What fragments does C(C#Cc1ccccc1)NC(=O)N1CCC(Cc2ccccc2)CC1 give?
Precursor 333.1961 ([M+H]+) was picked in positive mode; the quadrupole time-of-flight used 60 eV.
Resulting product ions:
91.0542; 100 "C7H7+" | 117.0701; 22 "C9H9+"
115.0544; 8 "C9H7+" | 131.0861; 6 "C10H11+"
129.0702; 5 "C10H9+" | 105.0699; 4 "C8H9+"
65.0387; 2 "C5H5+"
CCS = 189.3
